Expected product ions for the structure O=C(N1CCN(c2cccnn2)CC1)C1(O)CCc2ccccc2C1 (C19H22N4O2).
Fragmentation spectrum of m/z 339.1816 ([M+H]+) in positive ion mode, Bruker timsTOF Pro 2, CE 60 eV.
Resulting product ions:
LARGE, above 30% of base peak: 122.072 [C6H8N3+] 128.063 [C10H8+] 129.071 [C10H9+] 148.088 [C8H10N3+]
MEDIUM, 5-30%: 91.055 [C7H7+] 95.061 [C5H7N2+] 96.057 [C4H6N3+] 115.055 [C9H7+] 117.071 [C9H9+] 119.086 [C9H11+] 120.056 [C6H6N3+] 127.055 [C10H7+]
